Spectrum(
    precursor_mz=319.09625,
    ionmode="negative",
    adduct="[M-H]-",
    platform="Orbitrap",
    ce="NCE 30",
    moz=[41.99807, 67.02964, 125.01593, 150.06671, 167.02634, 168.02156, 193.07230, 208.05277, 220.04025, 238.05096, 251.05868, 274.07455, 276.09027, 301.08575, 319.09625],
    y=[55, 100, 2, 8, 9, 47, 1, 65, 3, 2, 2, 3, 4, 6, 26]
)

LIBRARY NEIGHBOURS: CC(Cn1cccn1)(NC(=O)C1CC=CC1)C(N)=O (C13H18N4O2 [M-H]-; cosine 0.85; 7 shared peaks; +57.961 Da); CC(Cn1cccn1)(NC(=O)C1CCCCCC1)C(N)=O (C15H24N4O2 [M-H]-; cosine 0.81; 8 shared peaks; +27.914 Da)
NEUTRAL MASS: 320.1040
FORMULA: C15H17ClN4O2
FRAGMENTS: 301.08575 C15H14ClN4O-, 276.09027 C14H15ClN3O-, 208.05277 C11H11ClNO-, 168.02156 C8H7ClNO-, 150.06671 C7H8N3O-, 67.02964 C3H3N2-, 41.99807 CNO-
NEUTRAL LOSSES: H2O (water) to 301.08575; CHNO (isocyanic acid) to 276.09027
GROUPS: amide; benzene ring; pyrazole; aryl chloride
SMILES: NC(=O)C(C)(Cn1cccn1)NC(=O)c1ccc(Cl)c(C)c1
